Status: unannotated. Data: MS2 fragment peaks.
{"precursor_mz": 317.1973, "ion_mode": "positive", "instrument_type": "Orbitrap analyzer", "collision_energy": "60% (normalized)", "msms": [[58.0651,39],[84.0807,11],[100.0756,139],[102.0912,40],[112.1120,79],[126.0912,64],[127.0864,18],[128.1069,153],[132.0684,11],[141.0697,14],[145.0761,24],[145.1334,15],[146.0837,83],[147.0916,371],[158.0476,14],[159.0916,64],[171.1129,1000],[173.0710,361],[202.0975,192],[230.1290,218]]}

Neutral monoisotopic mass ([M+H]+): 317.1973 - 1.0073 = 316.1900 Da
12 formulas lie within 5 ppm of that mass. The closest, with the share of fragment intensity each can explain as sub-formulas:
C8H26FN8O2P 0.0 ppm, 59%
C17H24N4O2 +0.3 ppm, 100%
C14H25FN4O3 -3.3 ppm, 54%
Highest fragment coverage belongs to C17H24N4O2, which deviates by +0.3 ppm and has RDBE 8.
Assigned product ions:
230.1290 C13H16N3O+, loss of morpholine (C4H9NO)
202.0975 C11H12N3O+, loss of C6H13NO
173.0710 C10H9N2O+, loss of C7H16N2O
171.1129 C8H15N2O2+, loss of C9H10N2
147.0916 C9H11N2+, loss of C8H14N2O2
Identified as Cn1cc(NC(=O)NCCCN2CCOCC2)c2ccccc21 (molecular formula C17H24N4O2).
